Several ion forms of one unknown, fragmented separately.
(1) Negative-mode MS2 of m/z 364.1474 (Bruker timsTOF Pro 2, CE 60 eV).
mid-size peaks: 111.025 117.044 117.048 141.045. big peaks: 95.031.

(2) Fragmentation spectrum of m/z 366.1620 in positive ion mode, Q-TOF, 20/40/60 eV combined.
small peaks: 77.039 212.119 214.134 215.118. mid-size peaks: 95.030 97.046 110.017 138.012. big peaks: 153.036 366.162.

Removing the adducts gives 365.1547 from 364.1474 as [M-H]-, 365.1547 from 366.1620 as [M+H]+.
Formula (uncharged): C21H20FN3O2. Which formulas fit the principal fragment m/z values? from the [M+H]+ precursor, 153.036 C8H6FO2+; 97.046 C6H6F+; 95.030 C6H4F+; 77.039 C6H5+. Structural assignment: COc1ccc(F)cc1C(=O)Nc1c(C)c(C2CC2)nn1-c1ccccc1. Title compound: N-(3-cyclopropyl-4-methyl-1-phenyl-1H-pyrazol-5-yl)-5-fluoro-2-methoxybenzamide.
